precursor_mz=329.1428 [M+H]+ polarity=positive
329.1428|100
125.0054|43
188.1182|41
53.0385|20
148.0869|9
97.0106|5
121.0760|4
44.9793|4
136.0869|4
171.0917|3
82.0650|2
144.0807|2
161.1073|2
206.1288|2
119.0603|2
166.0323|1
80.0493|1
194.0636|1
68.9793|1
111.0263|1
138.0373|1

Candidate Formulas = C17H20N4OS (-0.8 ppm), C11H23Cl2FN6 (+3.0 ppm), C10H17FN10S (+3.9 ppm), C14H26F2O2S2 (+3.9 ppm); 22 CHNOPSFCl formulas within 5 ppm
Formula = C17H20N4OS
Precursor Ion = C17H21N4OS+
Fragments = 188.1182 C11H14N3+, 125.0054 C6H5OS+, 53.0385 C4H5+
Smiles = Cc1ccc(C(=O)NC2CCN(c3ncnc4c3CCC4)C2)s1
Name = N-(1-{5H,6H,7H-CYCLOPENTA[D]PYRIMIDIN-4-YL}PYRROLIDIN-3-YL)-5-METHYLTHIOPHENE-2-CARBOXAMIDE
Instrument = Orbitrap ID-X, MSn scans merged into one pseudo-MS2
Collision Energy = merged NCE 20/40/45/60
